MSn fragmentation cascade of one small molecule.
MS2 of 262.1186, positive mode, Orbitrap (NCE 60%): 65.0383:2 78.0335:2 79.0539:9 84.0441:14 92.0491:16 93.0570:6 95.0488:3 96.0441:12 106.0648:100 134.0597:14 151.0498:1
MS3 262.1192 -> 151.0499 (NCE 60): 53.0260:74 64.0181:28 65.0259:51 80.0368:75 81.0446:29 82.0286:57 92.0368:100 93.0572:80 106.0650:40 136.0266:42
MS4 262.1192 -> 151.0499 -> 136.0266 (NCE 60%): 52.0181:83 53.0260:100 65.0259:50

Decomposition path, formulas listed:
C13H16N3O3+ -(C6H9NO)-> C7H7N2O2+ -(CH3)-> C6H4N2O2+
State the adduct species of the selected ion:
[M+H]+
Provide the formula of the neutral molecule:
C13H15N3O3
Which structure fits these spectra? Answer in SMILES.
O=C1CCC(NC(=O)CCc2cccnc2)C(=O)N1
